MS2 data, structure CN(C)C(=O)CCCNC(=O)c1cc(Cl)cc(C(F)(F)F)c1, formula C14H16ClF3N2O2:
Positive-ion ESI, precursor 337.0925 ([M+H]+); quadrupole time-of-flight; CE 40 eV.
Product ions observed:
strong (>30%): 206.9825 [C8H3ClF3O+]
medium (5-30%): 114.0922 [C6H12NO+] 178.9877 [C7H3ClF3+]
weak (<5%): 72.0459 [C3H6NO+] 113.1084 [C6H13N2+]
CCS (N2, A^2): 178.5
